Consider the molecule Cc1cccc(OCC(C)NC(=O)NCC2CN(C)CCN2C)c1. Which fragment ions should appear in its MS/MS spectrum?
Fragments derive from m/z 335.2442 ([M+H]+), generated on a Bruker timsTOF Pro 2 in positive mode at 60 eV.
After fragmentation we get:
67.042 5
70.066 42
72.081 25
81.057 5
82.029 5
82.065 61
84.081 100
91.055 21
93.070 4
96.081 16
97.076 39
99.055 7
99.092 5
111.092 6
112.100 74
113.071 18
121.065 16
125.108 17
127.123 23
170.129 30
Ion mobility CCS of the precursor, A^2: 182.0
